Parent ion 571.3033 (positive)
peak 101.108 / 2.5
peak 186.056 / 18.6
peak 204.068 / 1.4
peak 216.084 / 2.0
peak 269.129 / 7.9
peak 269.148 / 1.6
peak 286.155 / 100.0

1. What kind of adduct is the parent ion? [2M+H]+
2. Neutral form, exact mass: 285.1477
3. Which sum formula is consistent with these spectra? C16H19N3O2
4. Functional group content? amide; primary amine; benzene ring; pyridine; piperidine
5. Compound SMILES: Cc1c(C(=O)N2CCC(N)CC2)c(O)nc2ccccc12
6. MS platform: Bruker timsTOF Pro 2
7. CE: 40 eV
8. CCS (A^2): 233.7
